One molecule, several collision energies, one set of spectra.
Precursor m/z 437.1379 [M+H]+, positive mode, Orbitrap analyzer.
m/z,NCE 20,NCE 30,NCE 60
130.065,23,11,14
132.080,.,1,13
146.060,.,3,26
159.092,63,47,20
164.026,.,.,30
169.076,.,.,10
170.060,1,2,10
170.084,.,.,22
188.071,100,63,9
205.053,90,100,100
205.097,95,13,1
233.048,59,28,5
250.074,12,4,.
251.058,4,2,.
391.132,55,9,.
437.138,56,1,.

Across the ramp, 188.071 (C11H10NO2+) is the base peak at the low end and 205.053 (C11H10ClN2+) at the high end.
fragments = 391.132 C22H20ClN4O+, 250.074 C12H13ClN3O+, 233.048 C12H10ClN2O+, 205.097 C11H13N2O2+, 205.053 C11H10ClN2+, 188.071 C11H10NO2+, 170.084 C11H10N2+, 170.060 C11H8NO+
formula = C23H21ClN4O3
smiles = Cc1[nH]nc(-c2ccc(Cl)cc2)c1CC(=O)NC(Cc1c[nH]c2ccccc12)C(=O)O
